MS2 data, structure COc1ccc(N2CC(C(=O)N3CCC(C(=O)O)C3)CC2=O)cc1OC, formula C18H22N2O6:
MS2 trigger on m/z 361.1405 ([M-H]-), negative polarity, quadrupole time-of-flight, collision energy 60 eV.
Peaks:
strong (>30%): 98.025 [C4H4NO2-]
medium (5-30%): 70.030 [C3H4NO-] 82.030 [C4H4NO-] 114.055 [C5H8NO2-] 149.012 [C7H3NO3-]
weak (<5%): 110.026 [C5H4NO2-] 122.024 [C6H4NO2-] 152.073 [C8H10NO2-] 164.037 [C8H6NO3-]
Collision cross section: 196.8
